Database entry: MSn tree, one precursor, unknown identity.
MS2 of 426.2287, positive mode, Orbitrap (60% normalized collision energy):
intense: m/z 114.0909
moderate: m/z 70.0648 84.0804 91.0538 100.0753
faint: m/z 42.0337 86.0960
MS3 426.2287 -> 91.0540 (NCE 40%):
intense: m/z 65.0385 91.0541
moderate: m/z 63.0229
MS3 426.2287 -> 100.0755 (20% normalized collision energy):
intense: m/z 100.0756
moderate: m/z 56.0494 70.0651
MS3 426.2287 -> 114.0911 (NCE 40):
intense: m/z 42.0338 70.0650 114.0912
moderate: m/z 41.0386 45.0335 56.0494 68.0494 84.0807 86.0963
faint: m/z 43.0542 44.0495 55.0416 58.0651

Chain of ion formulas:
C26H28N5O+ -(C19H21N5O)-> C7H7+
C26H28N5O+ -(C21H18N4)-> C5H10NO+
C26H28N5O+ -(C20H16N4)-> C6H12NO+
What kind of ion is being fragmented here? [M+H]+. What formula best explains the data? C26H27N5O. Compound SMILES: Cc1c(Cc2ccccc2)c(NCCN2CCOCC2)n2c(nc3ccccc32)c1C#N.
